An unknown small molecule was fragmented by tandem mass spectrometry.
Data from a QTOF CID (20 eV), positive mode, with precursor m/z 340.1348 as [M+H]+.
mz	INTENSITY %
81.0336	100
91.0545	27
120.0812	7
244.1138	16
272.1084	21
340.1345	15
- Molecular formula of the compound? C20H18FNO3
- Tentative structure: O=C(COc1ccc(F)cc1)N(Cc1ccccc1)Cc1ccco1
